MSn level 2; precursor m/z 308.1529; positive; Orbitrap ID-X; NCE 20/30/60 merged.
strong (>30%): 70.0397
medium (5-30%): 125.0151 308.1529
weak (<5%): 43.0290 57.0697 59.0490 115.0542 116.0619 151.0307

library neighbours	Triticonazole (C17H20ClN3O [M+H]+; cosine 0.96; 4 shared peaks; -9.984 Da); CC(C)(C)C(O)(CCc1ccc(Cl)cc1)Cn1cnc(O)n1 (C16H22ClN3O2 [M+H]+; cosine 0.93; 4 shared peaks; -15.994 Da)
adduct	[M+H]+
formula	C16H22ClN3O
smiles	CC(C)(C)C(O)(CCc1ccc(Cl)cc1)Cn1cncn1
name	Tebuconazole
